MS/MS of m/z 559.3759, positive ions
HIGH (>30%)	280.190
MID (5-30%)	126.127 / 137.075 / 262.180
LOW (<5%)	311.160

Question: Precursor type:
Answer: [2M+H]+
Question: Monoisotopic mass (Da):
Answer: 279.1834
Question: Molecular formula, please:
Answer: C16H25NO3
Question: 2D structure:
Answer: C1CC(O)CC(C)(C)CN1C(=O)c1ccoc1CCC
Question: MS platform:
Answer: Bruker timsTOF Pro 2
Question: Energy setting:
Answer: 40 eV
Question: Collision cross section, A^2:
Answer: 235.5
